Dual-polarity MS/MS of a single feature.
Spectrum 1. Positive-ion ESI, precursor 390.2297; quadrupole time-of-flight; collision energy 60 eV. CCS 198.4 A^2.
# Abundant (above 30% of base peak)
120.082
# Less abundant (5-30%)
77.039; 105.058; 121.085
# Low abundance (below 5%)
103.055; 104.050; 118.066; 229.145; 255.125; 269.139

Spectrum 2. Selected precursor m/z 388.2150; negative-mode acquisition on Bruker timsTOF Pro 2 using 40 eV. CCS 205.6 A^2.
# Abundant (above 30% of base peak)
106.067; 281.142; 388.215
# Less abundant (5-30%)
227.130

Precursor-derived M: 389.2224 from 390.2297 as [M+H]+, 389.2223 from 388.2150 as [M-H]-.
1. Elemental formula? C23H27N5O
2. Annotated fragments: from the [M-H]- precursor, 281.142 C16H17N4O-; 227.130 C13H15N4-; 106.067 C7H8N-
3. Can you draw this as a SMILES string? CN(CCC(=O)Nc1cccc(-c2nnc3n2CCCCC3)c1)c1ccccc1
